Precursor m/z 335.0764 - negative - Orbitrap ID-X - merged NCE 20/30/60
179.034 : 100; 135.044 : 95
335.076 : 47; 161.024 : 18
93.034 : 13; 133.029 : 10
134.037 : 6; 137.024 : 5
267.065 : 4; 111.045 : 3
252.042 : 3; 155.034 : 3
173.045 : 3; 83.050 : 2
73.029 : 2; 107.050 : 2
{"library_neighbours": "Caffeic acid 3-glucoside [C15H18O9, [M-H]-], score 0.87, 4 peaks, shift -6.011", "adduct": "[M-H]-", "neutral_mass": "336.0845", "candidate_formulas": "C10H23ClFN2O3PS (-0.8 ppm), C18H13FN4S (-2.4 ppm), C16H16O8 (-2.5 ppm), C10H12ClF3N8 (+3.3 ppm), C9H21O11P (+4.5 ppm); 48 CHNOPSFCl formulas within 5 ppm", "formula": "C16H16O8", "class": "Phenylpropanoids and polyketides > Cinnamic acids and derivatives", "np_class": "Shikimates and Phenylpropanoids > Phenylpropanoids (C6-C3)", "groups": "carboxylic acid, ester, phenol, alcohol, benzene ring", "smiles": "O=C(C=Cc1ccc(O)c(O)c1)OC1CC(C(=O)O)=CC(O)C1O", "name": "5-O-Caffeoylshikimic acid", "reported_from": "Sarcandra glabra, Pteridium aquilinum, Equisetum bogotense and others"}
